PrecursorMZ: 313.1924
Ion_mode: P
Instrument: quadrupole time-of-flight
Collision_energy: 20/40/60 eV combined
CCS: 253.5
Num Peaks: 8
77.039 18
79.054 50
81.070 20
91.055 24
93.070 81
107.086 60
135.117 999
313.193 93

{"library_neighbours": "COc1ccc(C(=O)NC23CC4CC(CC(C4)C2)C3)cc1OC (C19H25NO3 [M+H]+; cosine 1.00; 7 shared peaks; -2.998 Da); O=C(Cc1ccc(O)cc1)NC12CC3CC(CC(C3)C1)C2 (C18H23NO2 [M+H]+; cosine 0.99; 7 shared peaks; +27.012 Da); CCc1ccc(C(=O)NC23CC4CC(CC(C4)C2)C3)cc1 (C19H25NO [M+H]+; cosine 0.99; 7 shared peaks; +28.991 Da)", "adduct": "[M+H]+", "neutral_mass": "312.1838", "candidate_formulas": "C14H27F3N2S (+1.3 ppm), C11H29ClN6S (-3.7 ppm), C19H24N2O2 (+4.3 ppm); 25 CHNOPSFCl formulas within 10 ppm", "formula": "C19H24N2O2", "smiles": "Cc1cc(C(=O)N(CCC#N)C23CC4CC(CC(C4)C2)C3)co1"}
